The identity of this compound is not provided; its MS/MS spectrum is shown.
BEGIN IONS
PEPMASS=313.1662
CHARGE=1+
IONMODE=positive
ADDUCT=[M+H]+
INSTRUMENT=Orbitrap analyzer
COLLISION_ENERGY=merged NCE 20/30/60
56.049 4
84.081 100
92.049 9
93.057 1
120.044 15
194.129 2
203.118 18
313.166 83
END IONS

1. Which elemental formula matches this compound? C17H20N4O2
2. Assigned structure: O=C(Cc1cccnc1)N1CCCCC1c1nc(C2CC2)no1
3. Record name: 1-[2-(3-CYCLOPROPYL-1,2,4-OXADIAZOL-5-YL)PIPERIDIN-1-YL]-2-(PYRIDIN-3-YL)ETHAN-1-ONE
